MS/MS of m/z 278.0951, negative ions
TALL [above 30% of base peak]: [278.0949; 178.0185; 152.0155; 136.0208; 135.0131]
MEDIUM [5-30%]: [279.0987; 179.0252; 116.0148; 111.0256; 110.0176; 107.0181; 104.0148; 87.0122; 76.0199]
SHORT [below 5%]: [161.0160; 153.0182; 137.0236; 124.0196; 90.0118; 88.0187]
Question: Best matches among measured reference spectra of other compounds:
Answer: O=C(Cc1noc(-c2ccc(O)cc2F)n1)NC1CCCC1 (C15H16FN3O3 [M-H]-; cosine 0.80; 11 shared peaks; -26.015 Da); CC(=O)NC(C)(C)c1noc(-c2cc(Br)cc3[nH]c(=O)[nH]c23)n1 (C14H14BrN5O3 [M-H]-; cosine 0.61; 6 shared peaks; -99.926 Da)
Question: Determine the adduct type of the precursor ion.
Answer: [M-H]-
Question: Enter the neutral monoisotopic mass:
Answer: 279.1019
Question: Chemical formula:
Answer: C13H14FN3O3
Question: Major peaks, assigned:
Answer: 178.0185 C8H3FN2O2-; 161.0160 C8H2FN2O-; 111.0256 C6H4FO-
Question: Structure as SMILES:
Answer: CC(=O)NC(C)(C)c1noc(-c2ccc(O)cc2F)n1
Question: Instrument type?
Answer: Bruker timsTOF Pro 2
Question: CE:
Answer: stepped 20/40/60 eV
Question: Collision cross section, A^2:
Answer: 167.1
